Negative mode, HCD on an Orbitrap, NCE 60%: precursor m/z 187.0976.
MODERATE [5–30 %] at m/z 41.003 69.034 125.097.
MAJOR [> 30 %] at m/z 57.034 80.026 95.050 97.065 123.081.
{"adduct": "[M-H]-", "candidate_formulas": "C9H16O4 (+0.1 ppm)", "formula": "C9H16O4", "class": "Fatty Acyls / Fatty acids and conjugates", "np_class": "Fatty acids; Fatty Acids and Conjugates; Dicarboxylic acids", "smiles": "O=C(O)CCCCCCCC(=O)O", "name": "azelaic acid", "reported_from": "Homo sapiens, Fritillaria monantha, Fritillaria hupehensis"}
